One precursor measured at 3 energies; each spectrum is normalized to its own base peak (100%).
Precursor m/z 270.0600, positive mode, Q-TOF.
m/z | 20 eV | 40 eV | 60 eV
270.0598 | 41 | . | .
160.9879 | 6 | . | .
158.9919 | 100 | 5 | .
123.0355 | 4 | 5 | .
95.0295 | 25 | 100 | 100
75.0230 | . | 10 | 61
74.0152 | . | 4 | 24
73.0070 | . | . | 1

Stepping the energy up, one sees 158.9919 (C6H4FO2S+) lose its lead to 95.0295 (C6H4F+).
Adduct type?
[M+H-H2O]+
Which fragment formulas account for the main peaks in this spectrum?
158.9919 C6H4FO2S+, 95.0295 C6H4F+, 75.0230 C6H3+, 74.0152 C6H2+
What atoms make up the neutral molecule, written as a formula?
C12H14FNO4S
Putative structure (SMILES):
O=S(=O)(NC1CCC(C(=O)O)C1)c1ccc(F)cc1
Name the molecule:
rac-(1R,3S)-3-(4-fluorobenzenesulfonamido)cyclopentane-1-carboxylic acid
